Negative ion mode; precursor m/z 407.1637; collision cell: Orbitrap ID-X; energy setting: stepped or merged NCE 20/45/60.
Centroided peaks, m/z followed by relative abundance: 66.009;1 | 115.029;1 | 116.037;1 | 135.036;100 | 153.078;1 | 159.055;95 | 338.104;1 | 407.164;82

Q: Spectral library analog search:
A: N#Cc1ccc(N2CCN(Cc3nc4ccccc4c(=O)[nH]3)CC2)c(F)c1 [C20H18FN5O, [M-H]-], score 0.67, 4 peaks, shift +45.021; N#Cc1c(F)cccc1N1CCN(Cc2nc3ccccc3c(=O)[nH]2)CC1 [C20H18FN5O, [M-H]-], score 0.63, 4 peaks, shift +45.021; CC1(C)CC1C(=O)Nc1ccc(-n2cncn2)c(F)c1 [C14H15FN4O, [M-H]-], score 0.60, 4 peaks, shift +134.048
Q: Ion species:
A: [M-H]-
Q: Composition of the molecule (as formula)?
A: C21H21FN6O2
Q: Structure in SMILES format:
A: c1(Nc2cccc(F)c2)nc(Nc2cccc(C(C)=O)c2)nc(N2CCOCC2)n1
